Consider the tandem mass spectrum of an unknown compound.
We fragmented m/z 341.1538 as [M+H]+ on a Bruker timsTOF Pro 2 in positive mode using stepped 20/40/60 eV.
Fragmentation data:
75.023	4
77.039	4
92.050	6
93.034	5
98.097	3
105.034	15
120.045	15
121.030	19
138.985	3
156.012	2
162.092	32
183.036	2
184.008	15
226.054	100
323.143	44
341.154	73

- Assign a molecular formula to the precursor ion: C16H25N2O4S+
- MS2 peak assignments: 323.143 C16H23N2O3S+; 226.054 C10H12NO3S+; 162.092 C10H12NO+
- Which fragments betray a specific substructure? 105.034 = benzoyl, 77.039 = phenyl
- what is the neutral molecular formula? C16H24N2O4S
- Give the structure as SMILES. CC(C)NS(=O)(=O)c1ccc(C(=O)N2CCC(C)C(O)C2)cc1
